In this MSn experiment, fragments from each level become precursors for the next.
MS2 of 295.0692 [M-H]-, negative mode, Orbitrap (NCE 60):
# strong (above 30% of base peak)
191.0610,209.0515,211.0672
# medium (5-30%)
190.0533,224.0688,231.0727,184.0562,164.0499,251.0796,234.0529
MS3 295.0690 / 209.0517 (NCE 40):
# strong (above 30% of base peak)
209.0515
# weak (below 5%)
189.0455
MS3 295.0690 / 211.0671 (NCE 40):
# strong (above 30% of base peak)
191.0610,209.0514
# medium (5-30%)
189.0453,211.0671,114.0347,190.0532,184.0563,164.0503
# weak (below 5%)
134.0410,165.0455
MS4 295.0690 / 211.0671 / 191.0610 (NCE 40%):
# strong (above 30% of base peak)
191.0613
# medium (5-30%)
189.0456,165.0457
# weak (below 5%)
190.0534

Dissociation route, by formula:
C14H10F3N2O2-, minus CH4F2O2 gives C13H6FN2-
C14H10F3N2O2-, minus CH2F2O2 gives C13H8FN2-, minus FH gives C13H7N2-
1. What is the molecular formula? C14H11F3N2O2
2. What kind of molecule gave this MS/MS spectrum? Trifluoromethylbenzenes
3. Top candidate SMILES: Cc1c(Nc2ncccc2C(=O)O)cccc1C(F)(F)F
4. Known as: Flunixin
